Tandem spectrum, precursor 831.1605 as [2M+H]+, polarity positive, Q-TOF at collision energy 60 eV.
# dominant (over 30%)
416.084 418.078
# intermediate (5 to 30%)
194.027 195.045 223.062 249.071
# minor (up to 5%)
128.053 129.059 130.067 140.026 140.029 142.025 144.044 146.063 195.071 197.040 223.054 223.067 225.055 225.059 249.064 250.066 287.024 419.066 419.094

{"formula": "C20H18ClN3O3S", "fragments": "194.027 C9H8NO2S+; 140.026 C7H7ClN+; 130.067 C9H8N+", "smiles": "CN(C1CCN(c2ccccc2Cl)C1=O)S(=O)(=O)c1cccc2cnccc12"}
